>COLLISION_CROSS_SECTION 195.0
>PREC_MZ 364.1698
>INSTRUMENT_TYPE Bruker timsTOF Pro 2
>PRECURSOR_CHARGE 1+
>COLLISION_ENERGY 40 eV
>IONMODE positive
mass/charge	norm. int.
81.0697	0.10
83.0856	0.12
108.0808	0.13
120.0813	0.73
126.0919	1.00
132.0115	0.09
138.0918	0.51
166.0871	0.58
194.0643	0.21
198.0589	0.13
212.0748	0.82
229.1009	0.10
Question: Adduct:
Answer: [M+H]+
Question: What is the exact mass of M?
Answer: 363.1617
Question: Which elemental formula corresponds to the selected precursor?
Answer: C18H26N3O3S+
Question: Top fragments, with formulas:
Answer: 212.0748 C10H14NO2S+, 166.0871 C9H12NO2+, 138.0918 C8H12NO+, 126.0919 C7H12NO+, 120.0813 C8H10N+
Question: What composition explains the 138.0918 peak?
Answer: C8H12NO+
Question: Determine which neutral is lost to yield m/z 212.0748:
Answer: C8H12N2O
Question: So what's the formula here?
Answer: C18H25N3O3S
Question: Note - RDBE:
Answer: 8
Question: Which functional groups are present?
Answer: amide; thioether; benzene ring
Question: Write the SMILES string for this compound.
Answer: Cc1ccc(NC(=O)CSCC(=O)NC2CCCC(C(N)=O)C2)cc1
